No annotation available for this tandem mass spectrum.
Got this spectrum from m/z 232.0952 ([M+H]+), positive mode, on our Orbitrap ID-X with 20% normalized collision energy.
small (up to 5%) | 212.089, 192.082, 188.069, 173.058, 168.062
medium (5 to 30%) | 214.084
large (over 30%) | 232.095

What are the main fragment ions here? 214.084 C11H11F3N+. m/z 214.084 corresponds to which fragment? C11H11F3N+. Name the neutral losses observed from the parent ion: H2O (water) to 214.084. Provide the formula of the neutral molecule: C11H12F3NO. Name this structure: Flumexadol. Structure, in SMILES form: FC(F)(F)c1cccc(C2CNCCO2)c1.
